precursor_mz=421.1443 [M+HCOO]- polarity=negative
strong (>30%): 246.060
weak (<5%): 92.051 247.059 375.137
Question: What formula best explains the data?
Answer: C19H24N2O4S
Question: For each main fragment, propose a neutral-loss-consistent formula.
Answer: 246.060 C13H12NO2S-
Question: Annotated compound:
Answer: N-(2-hydroxypropyl)-3-(N-phenyl-4-methylbenzenesulfonamido)propanamide
Question: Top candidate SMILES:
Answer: c1cc(S(=O)(=O)N(CCC(=O)NCC(C)O)c2ccccc2)ccc1C
Question: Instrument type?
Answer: Bruker timsTOF Pro 2
Question: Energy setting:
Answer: stepped 20/40/60 eV
Question: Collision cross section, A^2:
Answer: 193.4
